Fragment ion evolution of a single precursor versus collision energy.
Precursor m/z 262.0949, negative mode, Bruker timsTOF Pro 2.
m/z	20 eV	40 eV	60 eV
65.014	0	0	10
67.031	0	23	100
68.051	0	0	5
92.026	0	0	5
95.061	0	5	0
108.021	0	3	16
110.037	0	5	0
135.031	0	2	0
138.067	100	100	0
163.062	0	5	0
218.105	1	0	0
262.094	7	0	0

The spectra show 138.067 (C6H8N3O-) as the strongest signal at low energy, with 67.031 (C3H3N2-) taking its place at high energy.
Q: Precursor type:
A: [M-H]-
Q: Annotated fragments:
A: 138.067 C6H8N3O-, 108.021 C4H2N3O-, 67.031 C3H3N2-, 65.014 C3HN2-
Q: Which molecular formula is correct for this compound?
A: C11H13N5O3
Q: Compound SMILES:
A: c1cnn(CC)c1C(=O)Nc1ccn(CC(=O)O)n1
Q: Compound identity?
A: 2-[3-(1-ethyl-1H-pyrazole-5-amido)-1H-pyrazol-1-yl]acetic acid
